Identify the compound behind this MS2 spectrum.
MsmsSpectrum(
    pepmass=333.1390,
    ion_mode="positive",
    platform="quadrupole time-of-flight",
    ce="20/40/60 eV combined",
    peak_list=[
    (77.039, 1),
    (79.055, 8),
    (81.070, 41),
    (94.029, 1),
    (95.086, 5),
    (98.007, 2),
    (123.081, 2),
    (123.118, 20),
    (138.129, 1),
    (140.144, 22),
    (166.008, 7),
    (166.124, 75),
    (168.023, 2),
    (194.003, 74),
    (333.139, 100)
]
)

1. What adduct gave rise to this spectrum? [M+H]+
2. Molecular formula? C16H20N4O2S
3. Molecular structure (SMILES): CC1CC2CCCCC2N1C(=O)Nc1nnc(-c2ccco2)s1
